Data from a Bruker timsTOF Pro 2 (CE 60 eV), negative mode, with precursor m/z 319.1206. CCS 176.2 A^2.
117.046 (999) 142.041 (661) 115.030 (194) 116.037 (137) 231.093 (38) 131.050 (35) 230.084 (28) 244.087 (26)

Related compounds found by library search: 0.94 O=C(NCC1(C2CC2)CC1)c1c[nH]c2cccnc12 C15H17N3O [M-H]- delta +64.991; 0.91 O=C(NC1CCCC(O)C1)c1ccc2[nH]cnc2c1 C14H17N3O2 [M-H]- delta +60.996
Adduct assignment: [M-H]-
Molecular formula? C18H16N4O2
Major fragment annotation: 142.041 C8H4N3-; 131.050 C9H7O-; 117.046 C7H5N2-; 116.037 C7H4N2-; 115.030 C7H3N2-
How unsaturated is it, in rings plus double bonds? 13
Annotated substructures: amide; benzene ring; pyridine
Candidate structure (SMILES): NC(=O)C1Cc2ccccc2CN1C(=O)c1ccc2cc[nH]c2n1
